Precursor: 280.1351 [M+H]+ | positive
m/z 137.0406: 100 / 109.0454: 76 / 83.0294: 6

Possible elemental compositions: C15H18FNO3 (+2.7 ppm), C15H21NO2S (-5.3 ppm), C10H19ClFN5O (+5.8 ppm), C8H15F2N7O2 (+8.2 ppm); 18 CHNOPSFCl formulas within 10 ppm
What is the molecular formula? C15H18FNO3
Calculated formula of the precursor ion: C15H19FNO3+
Loss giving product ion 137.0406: C7H13NO2
Proposed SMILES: Cc1c(F)cccc1C(=O)N1CCC(C(=O)O)C(C)C1
Common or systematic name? rac-(3R,4R)-1-(3-fluoro-2-methylbenzoyl)-3-methylpiperidine-4-carboxylic acid
Which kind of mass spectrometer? Bruker timsTOF Pro 2
Energy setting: 40 eV
CCS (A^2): 161.2
